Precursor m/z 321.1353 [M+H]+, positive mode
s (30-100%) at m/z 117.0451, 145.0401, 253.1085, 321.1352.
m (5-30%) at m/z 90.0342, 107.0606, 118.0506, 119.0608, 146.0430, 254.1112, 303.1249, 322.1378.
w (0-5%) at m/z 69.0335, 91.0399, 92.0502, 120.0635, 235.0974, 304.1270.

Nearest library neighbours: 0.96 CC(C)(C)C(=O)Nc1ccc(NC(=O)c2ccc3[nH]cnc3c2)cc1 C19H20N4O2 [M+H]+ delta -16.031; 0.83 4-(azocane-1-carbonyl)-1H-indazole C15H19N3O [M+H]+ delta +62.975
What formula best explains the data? C18H16N4O2
What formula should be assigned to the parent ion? C18H17N4O2+
Molecule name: N-(4-cyclopropaneamidophenyl)-1H-1,3-benzodiazole-5-carboxamide
Assigned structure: O=C(Nc1ccc(NC(=O)C2CC2)cc1)c1ccc2[nH]cnc2c1
Which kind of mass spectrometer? Bruker timsTOF Pro 2
CE: stepped 20/40/60 eV
CCS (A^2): 174.9
